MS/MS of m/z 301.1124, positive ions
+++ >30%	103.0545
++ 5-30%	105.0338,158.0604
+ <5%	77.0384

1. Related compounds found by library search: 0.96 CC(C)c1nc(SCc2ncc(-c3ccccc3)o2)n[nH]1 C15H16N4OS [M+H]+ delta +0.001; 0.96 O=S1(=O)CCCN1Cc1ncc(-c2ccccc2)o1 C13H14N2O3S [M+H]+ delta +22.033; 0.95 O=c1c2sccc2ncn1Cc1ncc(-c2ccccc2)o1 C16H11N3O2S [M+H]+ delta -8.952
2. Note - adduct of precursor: [M+H]+
3. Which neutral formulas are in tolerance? C12H17FN4O2S (-1.7 ppm), C15H16N4OS (+2.1 ppm), C10H16F4N4S (+6.5 ppm); 41 CHNOPSFCl formulas within 10 ppm
4. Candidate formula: C15H16N4OS
5. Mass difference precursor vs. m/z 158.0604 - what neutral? C5H9N3S
6. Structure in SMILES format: CCc1nnc(SCc2ncc(-c3ccccc3)o2)n1C
7. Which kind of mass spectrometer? Bruker timsTOF Pro 2
8. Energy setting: 40 eV
9. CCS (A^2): 173.2
